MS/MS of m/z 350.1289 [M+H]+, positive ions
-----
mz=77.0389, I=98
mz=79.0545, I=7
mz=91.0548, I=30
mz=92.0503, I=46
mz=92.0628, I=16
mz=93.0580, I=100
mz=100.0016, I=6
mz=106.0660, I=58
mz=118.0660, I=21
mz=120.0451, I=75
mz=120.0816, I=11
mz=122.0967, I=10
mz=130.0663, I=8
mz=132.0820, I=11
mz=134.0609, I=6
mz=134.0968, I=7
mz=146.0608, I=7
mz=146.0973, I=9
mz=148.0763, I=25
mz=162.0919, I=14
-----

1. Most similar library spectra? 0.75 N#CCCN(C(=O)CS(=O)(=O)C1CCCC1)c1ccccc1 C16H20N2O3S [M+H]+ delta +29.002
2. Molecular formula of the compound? C15H19N5O3S
3. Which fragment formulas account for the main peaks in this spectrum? 120.0451 C7H6NO+, 106.0660 C7H8N+, 93.0580 C6H7N+, 92.0503 C6H6N+, 77.0389 C6H5+
4. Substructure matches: amide; sulfone; benzene ring
5. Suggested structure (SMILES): CCN(C(=O)CS(=O)(=O)Cc1nnnn1C1CC1)c1ccccc1
6. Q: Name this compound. 2-[(1-cyclopropyl-1H-1,2,3,4-tetrazol-5-yl)methanesulfonyl]-N-ethyl-N-phenylacetamide
7. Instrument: Bruker timsTOF Pro 2
8. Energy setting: 60 eV
9. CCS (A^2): 176.8
